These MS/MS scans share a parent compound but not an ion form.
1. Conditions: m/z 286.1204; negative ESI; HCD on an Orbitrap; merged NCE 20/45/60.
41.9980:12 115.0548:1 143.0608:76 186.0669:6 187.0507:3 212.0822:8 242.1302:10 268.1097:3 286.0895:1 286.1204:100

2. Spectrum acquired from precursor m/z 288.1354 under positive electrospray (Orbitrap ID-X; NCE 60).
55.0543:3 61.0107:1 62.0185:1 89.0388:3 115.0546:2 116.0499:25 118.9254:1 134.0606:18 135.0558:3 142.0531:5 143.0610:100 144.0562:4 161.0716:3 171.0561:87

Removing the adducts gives 287.1277 from 286.1204 as [M-H]-, 287.1281 from 288.1354 as [M+H]+.
Which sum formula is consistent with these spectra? C15H17N3O3. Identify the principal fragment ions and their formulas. from the [M-H]- precursor, 242.1302 C14H16N3O-, 212.0822 C12H10N3O-, 186.0669 C10H8N3O-, 41.9980 CNO-. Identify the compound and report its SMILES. O=C(O)CCCCNC(=O)c1ccc(-c2ccn[nH]2)cc1.
